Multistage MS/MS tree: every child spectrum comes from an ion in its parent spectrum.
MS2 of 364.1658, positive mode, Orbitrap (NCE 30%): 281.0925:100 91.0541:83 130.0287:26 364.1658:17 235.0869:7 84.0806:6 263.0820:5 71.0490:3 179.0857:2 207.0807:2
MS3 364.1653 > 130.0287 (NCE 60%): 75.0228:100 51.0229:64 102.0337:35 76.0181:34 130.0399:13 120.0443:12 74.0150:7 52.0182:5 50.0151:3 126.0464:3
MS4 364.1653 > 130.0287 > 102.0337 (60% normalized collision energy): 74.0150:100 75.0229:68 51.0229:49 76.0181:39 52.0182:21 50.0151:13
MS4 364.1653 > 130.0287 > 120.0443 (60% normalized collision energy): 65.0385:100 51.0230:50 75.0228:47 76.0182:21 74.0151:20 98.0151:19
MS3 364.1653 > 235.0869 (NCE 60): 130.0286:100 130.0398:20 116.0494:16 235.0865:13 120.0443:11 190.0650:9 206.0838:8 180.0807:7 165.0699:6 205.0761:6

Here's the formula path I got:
C21H22N3O3+ -(C13H18N2O2)-> C8H4NO+ -(CO)-> C7H4N+
C21H22N3O3+ -(C6H11NO2)-> C15H11N2O+
Adduct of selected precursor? [M+H]+. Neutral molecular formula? C21H21N3O3. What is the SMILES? CN(C(=O)c1nn(Cc2ccccc2)c(=O)c2ccccc12)C1CCOC1.
